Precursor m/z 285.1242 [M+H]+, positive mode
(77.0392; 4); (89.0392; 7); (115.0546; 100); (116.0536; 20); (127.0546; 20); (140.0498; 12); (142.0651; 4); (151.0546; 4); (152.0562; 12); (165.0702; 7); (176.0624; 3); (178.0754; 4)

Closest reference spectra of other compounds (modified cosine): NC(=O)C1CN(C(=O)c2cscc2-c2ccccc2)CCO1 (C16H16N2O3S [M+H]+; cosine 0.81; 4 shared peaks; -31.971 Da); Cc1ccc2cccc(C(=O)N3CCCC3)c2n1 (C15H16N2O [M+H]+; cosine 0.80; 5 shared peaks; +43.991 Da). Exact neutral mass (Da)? 284.1161. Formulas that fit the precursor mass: C13H17FN2O4 (-1.1 ppm), C16H16N2O3 (+2.9 ppm), C13H20ClF3O (+5.1 ppm), C16H19ClF2 (+9.1 ppm); 31 CHNOPSFCl formulas within 10 ppm. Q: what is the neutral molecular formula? C16H16N2O3. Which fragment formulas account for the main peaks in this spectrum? 178.0754 C9H10N2O2+, 142.0651 C10H8N+, 140.0498 C10H6N+, 89.0392 C7H5+, 77.0392 C6H5+. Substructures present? amide, alcohol, benzene ring. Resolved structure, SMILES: O=C(NC1CCC1O)c1noc2c1CCc1ccccc1-2. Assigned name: rac-N-[(1R,2R)-2-hydroxycyclobutyl]-4H,5H-naphtho[2,1-d][1,2]oxazole-3-carboxamide. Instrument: Bruker timsTOF Pro 2. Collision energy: 60 eV.
